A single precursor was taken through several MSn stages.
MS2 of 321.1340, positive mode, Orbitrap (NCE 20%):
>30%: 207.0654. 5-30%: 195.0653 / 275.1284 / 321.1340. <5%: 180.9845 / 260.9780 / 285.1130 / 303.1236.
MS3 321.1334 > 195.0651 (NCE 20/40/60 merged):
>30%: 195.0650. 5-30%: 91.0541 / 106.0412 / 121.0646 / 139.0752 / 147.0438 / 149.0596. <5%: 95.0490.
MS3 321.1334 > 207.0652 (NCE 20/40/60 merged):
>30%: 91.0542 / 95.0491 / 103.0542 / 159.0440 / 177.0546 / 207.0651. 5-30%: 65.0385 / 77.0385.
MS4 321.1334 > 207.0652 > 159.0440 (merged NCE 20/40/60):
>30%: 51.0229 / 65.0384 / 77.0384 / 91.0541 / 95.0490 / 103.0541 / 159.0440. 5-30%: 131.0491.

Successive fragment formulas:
C17H21O6+ -(C7H10O2)-> C10H11O4+
C17H21O6+ -(C6H10O2)-> C11H11O4+ -(CH4O2)-> C10H7O2+
ADDUCT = [M+H]+
FORMULA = C17H20O6
SMILES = COc1c(C)c2c(c(O)c1CC=C(C)CCC(=O)O)C(=O)OC2
NAME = mycophenolic acid
